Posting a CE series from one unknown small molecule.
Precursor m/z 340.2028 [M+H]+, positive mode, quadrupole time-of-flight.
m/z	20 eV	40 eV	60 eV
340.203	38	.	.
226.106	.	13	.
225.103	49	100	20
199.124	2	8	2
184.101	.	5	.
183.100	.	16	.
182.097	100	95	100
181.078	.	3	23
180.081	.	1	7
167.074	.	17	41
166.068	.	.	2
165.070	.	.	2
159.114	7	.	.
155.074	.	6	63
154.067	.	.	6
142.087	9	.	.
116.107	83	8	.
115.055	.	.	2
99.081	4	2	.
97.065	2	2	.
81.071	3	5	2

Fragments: 225.103 C14H13N2O+, 182.097 C13H12N+, 181.078 C12H9N2+, 167.074 C12H9N+, 155.074 C11H9N+, 116.107 C6H14NO+
Formula: C20H25N3O2
Smiles: CC(NC(=O)NCCC1CCCO1)c1ccc(-c2cccnc2)cc1
